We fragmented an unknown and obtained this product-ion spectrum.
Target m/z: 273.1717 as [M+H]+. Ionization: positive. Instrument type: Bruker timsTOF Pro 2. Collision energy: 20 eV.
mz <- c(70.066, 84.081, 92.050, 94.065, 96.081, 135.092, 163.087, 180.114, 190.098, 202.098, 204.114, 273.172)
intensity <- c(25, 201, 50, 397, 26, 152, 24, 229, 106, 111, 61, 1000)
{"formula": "C15H20N4O", "smiles": "c1ccc(CN(Cc2ccon2)CC2CCNC2)cn1"}
